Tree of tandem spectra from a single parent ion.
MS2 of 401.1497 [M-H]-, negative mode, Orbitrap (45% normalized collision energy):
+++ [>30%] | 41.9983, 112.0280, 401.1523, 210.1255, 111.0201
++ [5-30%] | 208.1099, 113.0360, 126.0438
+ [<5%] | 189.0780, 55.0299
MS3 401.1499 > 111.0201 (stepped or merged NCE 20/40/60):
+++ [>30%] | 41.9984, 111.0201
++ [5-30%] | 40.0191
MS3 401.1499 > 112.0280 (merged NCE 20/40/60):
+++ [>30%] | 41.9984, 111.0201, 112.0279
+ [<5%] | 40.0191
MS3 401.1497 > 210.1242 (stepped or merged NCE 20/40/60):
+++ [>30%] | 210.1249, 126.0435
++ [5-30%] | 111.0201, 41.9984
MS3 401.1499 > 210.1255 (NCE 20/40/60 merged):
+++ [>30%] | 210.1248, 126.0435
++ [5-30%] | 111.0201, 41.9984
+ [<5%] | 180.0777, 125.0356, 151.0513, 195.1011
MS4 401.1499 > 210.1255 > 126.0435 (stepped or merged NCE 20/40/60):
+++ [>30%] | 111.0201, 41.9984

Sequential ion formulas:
C19H22ClN6O2- -(C15H19ClN4)-> C4H3N2O2-
C19H22ClN6O2- -(C9H6ClN3)-> C10H16N3O2- -(C5H10N)-> C5H6N2O2-
Q: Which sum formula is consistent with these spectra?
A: C19H23ClN6O2
Q: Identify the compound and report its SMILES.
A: Cn1c(CN2CCC(C3(C)NC(=O)NC3=O)CC2)nnc1-c1ccc(Cl)cc1
